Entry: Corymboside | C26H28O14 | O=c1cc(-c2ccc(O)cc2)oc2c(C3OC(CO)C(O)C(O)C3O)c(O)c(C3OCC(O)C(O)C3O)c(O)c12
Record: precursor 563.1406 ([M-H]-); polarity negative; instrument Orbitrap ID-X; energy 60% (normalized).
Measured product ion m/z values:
strong (>30%): 353.0643 [C19H13O7-] 325.0699 [C18H13O6-] 297.0753 [C17H13O5-] 296.0674 [C17H12O5-]
medium (5-30%): 383.0755 [C20H15O8-] 365.0648 [C20H13O7-] 337.0699 [C19H13O6-] 324.0622 [C18H12O6-] 323.0542 [C18H11O6-] 311.0546 [C17H11O6-] 309.0753 [C18H13O5-] 307.0597 [C18H11O5-] 295.0594 [C17H11O5-] 283.0599 [C16H11O5-] 282.0520 [C16H10O5-] 117.0344
